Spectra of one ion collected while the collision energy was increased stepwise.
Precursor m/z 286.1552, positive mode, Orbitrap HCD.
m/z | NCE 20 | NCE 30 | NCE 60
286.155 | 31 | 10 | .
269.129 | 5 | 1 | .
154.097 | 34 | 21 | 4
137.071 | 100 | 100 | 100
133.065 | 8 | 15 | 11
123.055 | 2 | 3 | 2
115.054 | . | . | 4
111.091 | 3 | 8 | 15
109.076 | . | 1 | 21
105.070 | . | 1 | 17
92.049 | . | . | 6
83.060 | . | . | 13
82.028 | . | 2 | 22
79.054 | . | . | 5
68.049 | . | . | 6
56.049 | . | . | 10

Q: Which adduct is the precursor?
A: [M+H]+
Q: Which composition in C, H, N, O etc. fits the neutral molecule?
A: C16H19N3O2
Q: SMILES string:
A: CCc1nn(C)cc1C(=O)NC1c2ccccc2CC1O
